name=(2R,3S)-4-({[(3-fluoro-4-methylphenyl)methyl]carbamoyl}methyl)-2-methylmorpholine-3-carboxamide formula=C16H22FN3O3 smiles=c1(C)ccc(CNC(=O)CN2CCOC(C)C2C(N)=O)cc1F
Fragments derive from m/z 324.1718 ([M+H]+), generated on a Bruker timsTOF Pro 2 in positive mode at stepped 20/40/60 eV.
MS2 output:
84.0454 ... 0.04
99.0685 ... 0.06
100.0766 ... 0.14
112.0765 ... 0.76
123.0613 ... 0.10
157.0978 ... 0.05
279.1512 ... 1.00
324.1728 ... 0.06
CCS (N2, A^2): 180.5
